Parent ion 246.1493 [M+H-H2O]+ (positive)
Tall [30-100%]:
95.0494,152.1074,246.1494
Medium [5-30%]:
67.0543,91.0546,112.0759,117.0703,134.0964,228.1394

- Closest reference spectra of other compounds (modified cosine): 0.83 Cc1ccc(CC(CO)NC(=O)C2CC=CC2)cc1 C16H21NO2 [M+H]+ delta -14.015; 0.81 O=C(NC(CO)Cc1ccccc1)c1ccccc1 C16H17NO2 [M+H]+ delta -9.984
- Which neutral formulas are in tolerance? C15H21NO3 (+1.7 ppm), C13H23F2NS (+2.5 ppm), C12H22FNO4 (-2.7 ppm), C8H18FN7O2 (+7.6 ppm), C13H18FN5 (-7.7 ppm); 8 CHNOPSFCl formulas within 10 ppm
- Give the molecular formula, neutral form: C15H21NO3
- Precursor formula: C15H20NO2+
- Annotation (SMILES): CC1(O)CC(C(=O)NC(CO)Cc2ccccc2)C1
- Which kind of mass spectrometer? Bruker timsTOF Pro 2
- CE: 20 eV
- CCS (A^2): 154.9
